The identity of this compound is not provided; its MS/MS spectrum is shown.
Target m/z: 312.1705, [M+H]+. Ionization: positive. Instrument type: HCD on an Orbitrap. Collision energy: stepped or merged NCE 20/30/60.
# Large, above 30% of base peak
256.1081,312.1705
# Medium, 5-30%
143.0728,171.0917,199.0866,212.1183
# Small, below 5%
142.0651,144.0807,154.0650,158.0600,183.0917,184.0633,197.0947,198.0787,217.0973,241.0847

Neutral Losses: C4H8 (butene) to 256.1081
Formula: C18H21N3O2
Smiles: Cn1c(=O)c2c(-c3ccccc3)n(C(C)(C)C)cc2n(C)c1=O
